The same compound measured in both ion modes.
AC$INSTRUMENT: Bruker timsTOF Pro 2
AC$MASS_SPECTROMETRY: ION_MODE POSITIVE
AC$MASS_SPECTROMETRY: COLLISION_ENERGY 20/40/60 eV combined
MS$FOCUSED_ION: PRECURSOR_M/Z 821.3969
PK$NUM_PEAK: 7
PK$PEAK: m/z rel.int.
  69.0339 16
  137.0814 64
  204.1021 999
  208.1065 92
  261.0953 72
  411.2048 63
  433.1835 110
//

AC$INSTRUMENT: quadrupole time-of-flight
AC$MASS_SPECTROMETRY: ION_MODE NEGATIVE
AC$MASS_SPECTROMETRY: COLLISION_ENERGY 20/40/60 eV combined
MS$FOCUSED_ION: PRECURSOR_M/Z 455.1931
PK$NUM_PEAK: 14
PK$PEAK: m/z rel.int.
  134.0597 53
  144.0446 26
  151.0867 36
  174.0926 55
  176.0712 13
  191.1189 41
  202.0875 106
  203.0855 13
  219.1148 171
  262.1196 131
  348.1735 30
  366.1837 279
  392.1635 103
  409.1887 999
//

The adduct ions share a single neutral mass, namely 410.1948 from 821.3969 as [2M+H]+, 410.1949 from 455.1931 as [M+HCOO]-.
1. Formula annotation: C22H26N4O4
2. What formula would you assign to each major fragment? from the [M+HCOO]- precursor, 409.1887 C22H25N4O4-, 366.1837 C21H24N3O3-, 262.1196 C13H16N3O3-, 219.1148 C12H15N2O2-, 202.0875 C12H12NO2-
3. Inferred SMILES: C(C(N)=O)c1ccc(CNC(=O)NC(C)c2ccc3c(c2)OC(CC)C(=O)N3)cc1
